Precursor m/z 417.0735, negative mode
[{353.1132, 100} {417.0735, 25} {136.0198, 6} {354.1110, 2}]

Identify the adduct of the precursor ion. [M-H]-. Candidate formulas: C20H19FN2O3S2 (-3.2 ppm), C11H24ClN6O3PS2 (+7.3 ppm), C15H19N2O10P (+7.3 ppm), C19H15F5O5 (-7.6 ppm), C12H17F3N4O7S (+9.0 ppm); 277 CHNOPSFCl formulas within 10 ppm. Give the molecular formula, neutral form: C20H19FN2O3S2. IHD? 12. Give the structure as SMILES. CN(Cc1cccc(F)c1)C(=O)CS(=O)(=O)Cc1csc(-c2ccccc2)n1. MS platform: Bruker timsTOF Pro 2. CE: 20 eV. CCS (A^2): 201.1.
